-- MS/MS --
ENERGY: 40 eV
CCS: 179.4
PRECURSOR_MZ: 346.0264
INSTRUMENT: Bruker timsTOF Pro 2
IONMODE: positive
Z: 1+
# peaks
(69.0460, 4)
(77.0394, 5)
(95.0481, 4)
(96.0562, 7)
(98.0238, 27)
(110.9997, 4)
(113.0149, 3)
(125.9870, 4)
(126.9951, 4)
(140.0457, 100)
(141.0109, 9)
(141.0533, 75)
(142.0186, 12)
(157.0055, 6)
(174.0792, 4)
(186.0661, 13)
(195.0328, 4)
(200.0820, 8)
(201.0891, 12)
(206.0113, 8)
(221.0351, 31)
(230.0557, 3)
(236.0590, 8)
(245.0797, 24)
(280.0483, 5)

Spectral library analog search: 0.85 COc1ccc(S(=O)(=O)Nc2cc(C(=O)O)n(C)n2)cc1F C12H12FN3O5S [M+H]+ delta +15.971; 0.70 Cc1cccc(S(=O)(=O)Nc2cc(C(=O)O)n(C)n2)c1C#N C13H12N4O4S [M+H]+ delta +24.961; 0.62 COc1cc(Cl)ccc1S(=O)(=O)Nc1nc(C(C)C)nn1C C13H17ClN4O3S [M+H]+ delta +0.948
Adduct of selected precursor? [M+H]+
Chemical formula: C12H12ClN3O5S
Main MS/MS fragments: 141.0109 C7H6ClO+; 140.0457 C5H6N3O2+; 96.0562 C4H6N3+; 77.0394 C6H5+; 69.0460 C3H5N2+
Name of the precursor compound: 3-(3-chloro-4-methoxybenzenesulfonamido)-1-methyl-1H-pyrazole-5-carboxylic acid
Elucidated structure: COc1ccc(S(=O)(=O)Nc2cc(C(=O)O)n(C)n2)cc1Cl
